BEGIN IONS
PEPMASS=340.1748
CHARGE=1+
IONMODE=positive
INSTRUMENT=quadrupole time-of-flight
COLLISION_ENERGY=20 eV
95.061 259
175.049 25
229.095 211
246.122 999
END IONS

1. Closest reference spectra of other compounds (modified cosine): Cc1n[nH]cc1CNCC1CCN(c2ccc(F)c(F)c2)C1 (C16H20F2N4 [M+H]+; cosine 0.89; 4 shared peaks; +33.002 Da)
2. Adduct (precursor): [M+H]+
3. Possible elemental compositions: C11H26FN7S2 (0.0 ppm), C16H20F3N5 (+1.3 ppm), C18H26FNO2S (+2.0 ppm), C16H25F4NS (+9.3 ppm); 34 CHNOPSFCl formulas within 10 ppm
4. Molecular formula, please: C16H20F3N5
5. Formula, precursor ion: C16H21F3N5+
6. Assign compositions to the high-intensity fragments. 246.122 C11H15F3N3+, 229.095 C11H12F3N2+, 95.061 C5H7N2+
7. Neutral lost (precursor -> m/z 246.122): C5H6N2
8. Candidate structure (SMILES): Cc1n[nH]cc1CNC1CCN(c2ccc(C(F)(F)F)cn2)CC1
